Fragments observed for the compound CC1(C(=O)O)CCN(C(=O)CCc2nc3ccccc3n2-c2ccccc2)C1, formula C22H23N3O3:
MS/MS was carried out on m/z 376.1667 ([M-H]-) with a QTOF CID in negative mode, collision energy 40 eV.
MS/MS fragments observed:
abundant, above 30% of base peak: 221.1084 [C15H13N2-]; 128.0712 [C6H10NO2-]; 219.0928 [C15H11N2-]; 130.0532 [C8H6N2-]; 247.0875 [C16H11N2O-]
less abundant, 5-30%: 193.0768 [C13H9N2-]; 171.0566 [C10H7N2O-]; 264.1146 [C16H14N3O-]
low abundance, below 5%: 117.0454 [C7H5N2-]; 332.1771 [C21H22N3O-]; 143.0619 [C9H7N2-]
